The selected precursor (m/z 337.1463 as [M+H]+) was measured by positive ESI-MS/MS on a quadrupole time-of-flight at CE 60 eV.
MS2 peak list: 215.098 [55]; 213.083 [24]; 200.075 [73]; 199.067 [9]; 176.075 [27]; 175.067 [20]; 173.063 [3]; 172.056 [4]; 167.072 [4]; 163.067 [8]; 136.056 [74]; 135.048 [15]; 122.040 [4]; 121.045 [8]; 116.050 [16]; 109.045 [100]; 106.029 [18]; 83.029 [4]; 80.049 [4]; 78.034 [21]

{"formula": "C19H17FN4O", "smiles": "n1ccc(C(=O)N2CCCC2c2nc(-c3ccccc3F)c[nH]2)cc1"}
